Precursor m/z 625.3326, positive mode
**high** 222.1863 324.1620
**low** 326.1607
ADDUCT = [2M+Na]+
FORMULA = C15H27NO3S
FRAGMENTS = 222.1863 C14H24NO+
SMILES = O=S(C)(=O)CC(C)N(C(=O)CC1CCCCC1)C1CC1
NAME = 2-cyclohexyl-N-cyclopropyl-N-(1-methanesulfonylpropan-2-yl)acetamide
INSTRUMENT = Bruker timsTOF Pro 2
COLLISION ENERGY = stepped 20/40/60 eV
CCS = 244.8
